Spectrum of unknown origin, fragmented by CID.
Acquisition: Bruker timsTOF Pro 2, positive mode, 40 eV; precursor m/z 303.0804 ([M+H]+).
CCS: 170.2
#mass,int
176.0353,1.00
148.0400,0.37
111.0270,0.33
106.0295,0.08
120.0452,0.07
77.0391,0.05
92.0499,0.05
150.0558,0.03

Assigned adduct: [M+H]+. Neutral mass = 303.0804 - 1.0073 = 302.0731 Da.
59 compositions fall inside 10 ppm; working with C15H14N2O3S (+2.0 ppm; RDBE 10).
Annotated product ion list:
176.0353 C9H6NO3+, loss of C6H9NS
148.0400 C8H6NO2+, loss of C7H9NOS
120.0452 C7H6NO+, loss of C8H9NO2S
111.0270 C6H7S+, loss of C9H8N2O3
106.0295 C6H4NO+, loss of C9H11NO2S
Annotated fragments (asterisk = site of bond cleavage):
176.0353 *C(=O)c1ccc2c(c1)OCC(=O)N2
148.0400 *c1ccc2c(c1)OCC(=O)N2
111.0270 *CCc1ccsc1
The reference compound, O=C1COc2cc(C(=O)NCCc3ccsc3)ccc2N1, has the formula C15H14N2O3S.
